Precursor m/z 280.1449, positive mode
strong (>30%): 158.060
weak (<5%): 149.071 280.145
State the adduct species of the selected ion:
[M+H]+
Neutral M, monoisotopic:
279.1372
Possible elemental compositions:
C17H17N3O (+1.7 ppm), C12H17F4N3 (+6.3 ppm), C11H22ClN3O3 (+9.5 ppm); 15 CHNOPSFCl formulas within 10 ppm
Composition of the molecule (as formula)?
C17H17N3O
Elemental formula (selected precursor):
C17H18N3O+
Can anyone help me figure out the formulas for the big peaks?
158.060 C10H8NO+
Seeing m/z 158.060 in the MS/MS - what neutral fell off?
C7H10N2
Structure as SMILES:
CC(NC(=O)c1cn(C)c2ccccc12)c1ccccn1
Instrument:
Bruker timsTOF Pro 2
Which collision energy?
20 eV
CCS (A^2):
166.6
